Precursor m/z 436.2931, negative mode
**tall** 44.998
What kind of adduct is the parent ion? [M+HCOO]-. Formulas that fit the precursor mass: C21H37N5O2 (+0.4 ppm), C19H42N3O3P (-3.8 ppm), C20H41NO6 (+3.9 ppm); 7 CHNOPSFCl formulas within 5 ppm. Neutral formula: C21H37N5O2. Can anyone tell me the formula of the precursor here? C22H38N5O4-. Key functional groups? tertiary amine; urea; morpholine; pyrazole. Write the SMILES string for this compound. CCC1(CC)CCC(NC(=O)NCC2OCCN(C)C2c2cnn(C)c2)CC1. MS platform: Orbitrap ID-X. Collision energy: NCE 15/20/60 merged.
